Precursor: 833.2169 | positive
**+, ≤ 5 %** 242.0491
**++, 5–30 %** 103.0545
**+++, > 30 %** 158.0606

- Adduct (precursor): [2M+H]+
- Neutral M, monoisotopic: 416.1042
- Best-fit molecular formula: C20H20N2O6S
- Best-matching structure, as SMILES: c1(COC(=O)c2ccc(OC)c(S(=O)(=O)N(C)C)c2)ncc(-c2ccccc2)o1
- Instrument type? Bruker timsTOF Pro 2
- Energy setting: 60 eV
- CCS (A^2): 271.5
